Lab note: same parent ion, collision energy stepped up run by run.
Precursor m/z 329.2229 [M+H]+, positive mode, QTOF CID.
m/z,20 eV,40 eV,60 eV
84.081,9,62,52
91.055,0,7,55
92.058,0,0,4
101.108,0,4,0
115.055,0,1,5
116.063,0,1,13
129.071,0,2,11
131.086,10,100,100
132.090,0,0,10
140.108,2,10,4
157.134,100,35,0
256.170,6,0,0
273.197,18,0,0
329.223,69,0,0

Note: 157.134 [C8H17N2O+] is the top peak at low CE, replaced by 131.086 [C10H11+] once the energy is high.
1. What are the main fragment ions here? 273.197 C17H25N2O+; 157.134 C8H17N2O+; 131.086 C10H11+; 129.071 C10H9+; 116.063 C9H8+; 91.055 C7H7+; 84.081 C5H10N+
2. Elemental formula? C20H28N2O2
3. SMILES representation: CCC(=O)NC1CCCN(C(=O)CC2CCCc3ccccc32)C1
